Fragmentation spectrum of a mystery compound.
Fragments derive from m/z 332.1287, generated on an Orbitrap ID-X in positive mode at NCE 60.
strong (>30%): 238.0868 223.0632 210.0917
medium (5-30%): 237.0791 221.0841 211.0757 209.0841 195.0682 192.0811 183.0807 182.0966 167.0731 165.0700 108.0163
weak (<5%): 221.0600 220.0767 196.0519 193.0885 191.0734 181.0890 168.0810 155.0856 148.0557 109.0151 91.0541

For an [M+H]+ ion, the uncharged species has mass 332.1287 - 1.0073 = 331.1214 Da.
30 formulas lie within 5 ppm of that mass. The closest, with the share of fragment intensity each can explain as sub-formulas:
C21H17NO3 +1.8 ppm, 97%
C11H15F2N7O3 +3.0 ppm, 98%
C16H18ClN5O +4.3 ppm, 98%
Candidate C21H17NO3 preferred (+1.8 ppm, RDBE 14); candidates such as C11H15F2N7O3 achieve the same coverage only with more heteroatom kinds.
The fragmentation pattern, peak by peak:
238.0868 C15H12NO2+, loss of C6H6O
223.0632 C14H9NO2+, loss of C7H9O
211.0757 C14H11O2+, loss of C7H7NO
210.0917 C14H12NO+, loss of C7H6O2
195.0682 C13H9NO+, loss of C8H9O2
192.0811 C14H10N+, loss of C7H8O3
183.0807 C13H11O+, loss of C8H7NO2
182.0966 C13H12N+, loss of C8H6O3
165.0700 C13H9+, loss of C8H9NO3
This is BHPI (C21H17NO3): Cc1cccc2c1NC(=O)C2(c1ccc(O)cc1)c1ccc(O)cc1
